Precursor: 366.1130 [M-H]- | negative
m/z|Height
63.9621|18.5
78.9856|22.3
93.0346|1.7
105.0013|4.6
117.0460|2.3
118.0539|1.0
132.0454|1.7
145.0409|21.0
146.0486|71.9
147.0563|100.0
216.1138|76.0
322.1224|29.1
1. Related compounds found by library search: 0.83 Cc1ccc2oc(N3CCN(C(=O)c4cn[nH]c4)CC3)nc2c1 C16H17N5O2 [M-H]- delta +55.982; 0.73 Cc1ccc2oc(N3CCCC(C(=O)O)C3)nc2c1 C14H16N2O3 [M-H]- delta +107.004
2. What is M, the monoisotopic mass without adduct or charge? 367.1202
3. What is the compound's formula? C16H21N3O5S
4. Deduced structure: Cc1ccc2oc(N3CCN(CCS(=O)(=O)CC(=O)O)CC3)nc2c1
5. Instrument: Orbitrap ID-X, MSn scans merged into one pseudo-MS2
6. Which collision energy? NCE 15/20/40/60 merged
